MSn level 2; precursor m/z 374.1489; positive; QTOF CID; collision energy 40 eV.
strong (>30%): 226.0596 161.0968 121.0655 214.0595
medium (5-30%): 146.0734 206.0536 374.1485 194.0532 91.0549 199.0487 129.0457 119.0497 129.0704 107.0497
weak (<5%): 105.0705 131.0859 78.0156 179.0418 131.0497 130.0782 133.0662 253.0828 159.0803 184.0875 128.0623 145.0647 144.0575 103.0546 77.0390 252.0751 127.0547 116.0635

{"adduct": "[M+H]+", "formula": "C20H18F3N3O", "smiles": "COc1ccc(CC2CN(c3nc(C(F)(F)F)nc4ccccc34)C2)cc1"}
